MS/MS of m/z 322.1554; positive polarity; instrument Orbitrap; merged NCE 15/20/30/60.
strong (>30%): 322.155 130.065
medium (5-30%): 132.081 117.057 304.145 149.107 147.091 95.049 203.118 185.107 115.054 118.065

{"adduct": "[M+H]+", "neutral_mass": "321.1477", "formula": "C19H19N3O2", "precursor_ion": "C19H20N3O2+", "rdbe": "12", "groups": "amide, benzene ring, pyridine, pyrrolidine", "smiles": "O=C(C1CC(c2ccccc2)=NO1)N1CCCC1c1cccnc1"}
